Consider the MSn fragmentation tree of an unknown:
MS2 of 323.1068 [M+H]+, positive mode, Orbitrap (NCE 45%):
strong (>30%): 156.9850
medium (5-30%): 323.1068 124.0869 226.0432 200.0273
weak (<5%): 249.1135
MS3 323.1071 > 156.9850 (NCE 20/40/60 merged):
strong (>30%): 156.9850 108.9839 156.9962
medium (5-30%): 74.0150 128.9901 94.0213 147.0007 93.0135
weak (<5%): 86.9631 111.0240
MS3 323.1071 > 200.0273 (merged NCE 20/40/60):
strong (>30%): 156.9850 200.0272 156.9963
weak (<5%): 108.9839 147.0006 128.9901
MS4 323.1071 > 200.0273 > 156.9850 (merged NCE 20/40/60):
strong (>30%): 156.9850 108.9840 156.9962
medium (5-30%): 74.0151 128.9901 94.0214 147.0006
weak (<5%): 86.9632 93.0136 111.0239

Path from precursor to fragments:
C15H17ClFN4O+ -(C8H14N4)-> C7H3ClFO+
C15H17ClFN4O+ -(C6H9N3)-> C9H8ClFNO+ -(C2H5N)-> C7H3ClFO+
Formula: C15H16ClFN4O
Smiles: Cn1ccnc1N1CCN(C(=O)c2c(F)cccc2Cl)CC1
